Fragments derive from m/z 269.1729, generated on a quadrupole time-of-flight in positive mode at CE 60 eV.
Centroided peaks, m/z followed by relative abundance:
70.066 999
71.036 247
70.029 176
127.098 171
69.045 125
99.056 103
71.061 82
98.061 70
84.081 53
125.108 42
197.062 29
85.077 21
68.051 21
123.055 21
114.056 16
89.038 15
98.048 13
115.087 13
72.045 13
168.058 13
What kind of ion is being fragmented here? [M+H]+. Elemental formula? C11H20N6O2. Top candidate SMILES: CC(NC(=O)C(C)n1nnnc1C(C)(C)C)C(N)=O. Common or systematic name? 2-(5-tert-butyl-1H-1,2,3,4-tetrazol-1-yl)-N-[(1S)-1-carbamoylethyl]propanamide.
